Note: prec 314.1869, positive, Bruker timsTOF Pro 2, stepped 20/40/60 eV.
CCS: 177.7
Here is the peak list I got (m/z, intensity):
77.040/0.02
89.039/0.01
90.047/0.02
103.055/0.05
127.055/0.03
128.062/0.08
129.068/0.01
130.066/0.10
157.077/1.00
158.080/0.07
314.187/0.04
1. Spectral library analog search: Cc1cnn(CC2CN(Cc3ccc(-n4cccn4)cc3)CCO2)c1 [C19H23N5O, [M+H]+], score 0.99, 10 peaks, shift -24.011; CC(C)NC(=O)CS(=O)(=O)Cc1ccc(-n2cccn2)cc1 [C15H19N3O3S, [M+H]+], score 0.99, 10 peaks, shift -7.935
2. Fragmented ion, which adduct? [M+H]+
3. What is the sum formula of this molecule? C18H23N3O2
4. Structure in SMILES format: C(c1ccc(-n2cccn2)cc1)N1CCOC2(CCCOC2)C1
